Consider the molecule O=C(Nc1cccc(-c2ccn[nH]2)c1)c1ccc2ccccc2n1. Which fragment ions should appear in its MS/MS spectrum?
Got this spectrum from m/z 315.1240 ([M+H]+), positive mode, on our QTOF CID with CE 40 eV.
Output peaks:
101.0393 (0.02)  116.0503 (0.04)  128.0503 (1.00)  143.0610 (0.06)  297.1142 (0.14)
CCS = 177.4
